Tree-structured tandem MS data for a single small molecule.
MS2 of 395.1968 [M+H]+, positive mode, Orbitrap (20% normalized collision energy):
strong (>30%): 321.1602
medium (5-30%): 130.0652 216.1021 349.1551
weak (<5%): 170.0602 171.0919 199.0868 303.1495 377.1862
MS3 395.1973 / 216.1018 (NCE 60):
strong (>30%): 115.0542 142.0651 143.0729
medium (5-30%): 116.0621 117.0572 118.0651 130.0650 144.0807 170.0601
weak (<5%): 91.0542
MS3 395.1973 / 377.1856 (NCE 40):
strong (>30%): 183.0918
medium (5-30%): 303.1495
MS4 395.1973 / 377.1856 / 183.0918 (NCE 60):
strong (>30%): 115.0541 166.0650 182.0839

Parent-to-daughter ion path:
C23H27N2O4+, minus C10H13NO2 gives C13H14NO2+
C23H27N2O4+, minus H2O gives C23H25N2O3+, minus C11H14O3 gives C12H11N2+
1. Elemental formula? C23H26N2O4
2. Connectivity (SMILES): CCOC(=O)C(Cc1c[nH]c2ccccc12)NC(=O)COc1ccc(CC)cc1
